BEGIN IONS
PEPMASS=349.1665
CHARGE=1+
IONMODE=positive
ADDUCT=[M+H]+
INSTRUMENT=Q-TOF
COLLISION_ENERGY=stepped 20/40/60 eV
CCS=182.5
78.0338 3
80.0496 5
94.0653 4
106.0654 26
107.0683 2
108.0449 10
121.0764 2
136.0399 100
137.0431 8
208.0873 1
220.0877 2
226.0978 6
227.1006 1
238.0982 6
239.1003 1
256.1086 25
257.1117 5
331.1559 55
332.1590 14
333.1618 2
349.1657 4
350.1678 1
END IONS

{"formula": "C20H20N4O2", "name": "6-methyl-2-oxo-N-(2-{[2-(pyridin-2-yl)ethyl]amino}phenyl)-1,2-dihydropyridine-3-carboxamide", "smiles": "n1ccccc1CCNc1ccccc1NC(=O)c1ccc(C)[nH]c1=O"}
